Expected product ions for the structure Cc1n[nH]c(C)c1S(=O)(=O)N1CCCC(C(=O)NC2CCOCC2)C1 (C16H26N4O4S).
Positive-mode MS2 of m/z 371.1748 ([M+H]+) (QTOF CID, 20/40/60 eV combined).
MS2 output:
82.066[41] (C5H8N+) / 84.082[338] (C5H10N+) / 85.066[121] (C5H9O+) / 97.077[30] (C5H9N2+) / 102.092[45] (C5H12NO+) / 111.056[35] / 111.092[73] (C6H11N2+) / 112.076[38] (C6H10NO+) / 159.023[860] / 175.055[34] / 188.050[84] / 190.135[77] / 191.049[74] / 213.161[37] (C11H21N2O2+) / 242.097[414] (C10H16N3O2S+) / 269.107[29] (C11H17N4O2S+) / 270.091[222] (C11H16N3O3S+) / 275.107[284] (C11H19N2O4S+) / 287.118[35] (C11H19N4O3S+) / 371.176[1000] (C16H27N4O4S+)
Ion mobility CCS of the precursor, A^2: 187.0
